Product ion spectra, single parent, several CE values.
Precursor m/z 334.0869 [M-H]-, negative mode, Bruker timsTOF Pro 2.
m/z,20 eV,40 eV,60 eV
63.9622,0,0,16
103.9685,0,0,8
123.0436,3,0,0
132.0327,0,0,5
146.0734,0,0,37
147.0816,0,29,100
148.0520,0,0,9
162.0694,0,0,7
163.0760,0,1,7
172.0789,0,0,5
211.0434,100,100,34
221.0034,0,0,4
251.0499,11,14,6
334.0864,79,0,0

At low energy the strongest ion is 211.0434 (C10H11O3S-), but at high energy 147.0816 (C10H11O-) outgrows it.
Which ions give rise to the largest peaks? 211.0434 C10H11O3S-, 147.0816 C10H11O-, 63.9622 O2S-
Formula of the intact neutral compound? C15H17N3O4S
Elucidated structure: CC1(C)Cc2cc(S(=O)(=O)Nc3noc(C4CC4)n3)ccc2O1
